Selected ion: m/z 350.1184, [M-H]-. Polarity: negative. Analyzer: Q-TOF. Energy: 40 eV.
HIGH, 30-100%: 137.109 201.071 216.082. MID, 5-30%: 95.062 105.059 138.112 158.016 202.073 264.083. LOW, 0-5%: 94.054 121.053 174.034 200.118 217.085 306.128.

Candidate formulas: C16H21N3O4S (+1.1 ppm), C11H16F3N7O3 (-2.8 ppm), C19H17F4NO (+3.0 ppm), C13H19F2N3O6 (+4.2 ppm); 75 CHNOPSFCl formulas within 10 ppm. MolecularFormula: C16H21N3O4S. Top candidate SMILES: Cc1nn(C(C)C)c(C)c1S(=O)(=O)Nc1cccc(C(=O)O)c1C.
